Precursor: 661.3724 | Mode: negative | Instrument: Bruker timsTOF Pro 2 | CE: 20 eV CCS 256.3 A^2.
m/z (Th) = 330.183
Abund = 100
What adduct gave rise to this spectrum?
[2M-H]-
Deduce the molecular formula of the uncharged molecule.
C18H25N3O3
Annotate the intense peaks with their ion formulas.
330.183 C18H24N3O3-
